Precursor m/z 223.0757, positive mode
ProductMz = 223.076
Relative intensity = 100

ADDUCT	[M+H]+
FORMULA	C15H10O2
PRECURSOR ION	C15H11O2+
INSTRUMENT	Orbitrap ID-X
COLLISION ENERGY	NCE 20
